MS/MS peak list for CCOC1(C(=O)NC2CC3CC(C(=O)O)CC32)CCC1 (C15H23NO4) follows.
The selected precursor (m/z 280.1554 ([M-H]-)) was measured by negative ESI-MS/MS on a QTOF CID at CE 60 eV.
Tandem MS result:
69.036,7 [C4H5O-]
81.036,5 [C5H5O-]
82.031,7 [C4H4NO-]
97.030,100 [C5H5O2-]
112.041,10 [C5H6NO2-]
114.054,3
122.063,4
168.102,5 [C9H14NO2-]
180.066,3 [C9H10NO3-]
Ion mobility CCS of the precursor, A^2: 174.8
